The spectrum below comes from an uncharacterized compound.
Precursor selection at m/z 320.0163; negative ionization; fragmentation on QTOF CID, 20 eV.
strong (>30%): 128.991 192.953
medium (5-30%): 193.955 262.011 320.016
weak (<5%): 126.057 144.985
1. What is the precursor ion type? [M-H]-
2. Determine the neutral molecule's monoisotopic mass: 321.0238
3. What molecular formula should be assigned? C12H13ClFNO4S
4. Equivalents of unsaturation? 6
5. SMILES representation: O=C(O)CN(CC1CC1)S(=O)(=O)c1cc(F)ccc1Cl
